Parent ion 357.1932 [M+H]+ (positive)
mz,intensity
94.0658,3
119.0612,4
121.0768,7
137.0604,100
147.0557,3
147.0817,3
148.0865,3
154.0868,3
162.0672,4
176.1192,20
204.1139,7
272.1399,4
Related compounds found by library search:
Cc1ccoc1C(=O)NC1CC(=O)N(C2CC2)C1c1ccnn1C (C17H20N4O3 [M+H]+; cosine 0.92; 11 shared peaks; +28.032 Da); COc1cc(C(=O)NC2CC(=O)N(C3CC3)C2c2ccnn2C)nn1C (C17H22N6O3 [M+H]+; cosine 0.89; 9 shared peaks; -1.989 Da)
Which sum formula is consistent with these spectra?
C19H24N4O3
For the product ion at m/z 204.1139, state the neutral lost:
C8H11NO2
Resolved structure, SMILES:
CCc1oc(C(=O)NC2CC(=O)N(C3CC3)C2c2ccnn2C)cc1C
MS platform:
Bruker timsTOF Pro 2
Energy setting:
40 eV
CCS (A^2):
194.5
